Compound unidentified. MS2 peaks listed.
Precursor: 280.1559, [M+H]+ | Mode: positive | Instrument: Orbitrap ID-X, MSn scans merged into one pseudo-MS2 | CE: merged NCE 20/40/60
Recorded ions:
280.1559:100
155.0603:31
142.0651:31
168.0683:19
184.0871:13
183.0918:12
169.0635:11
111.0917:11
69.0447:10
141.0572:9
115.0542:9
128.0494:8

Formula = C16H17N5
Smiles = C1CCCN1c1nnc(-c2cccc3cccnc23)n1C
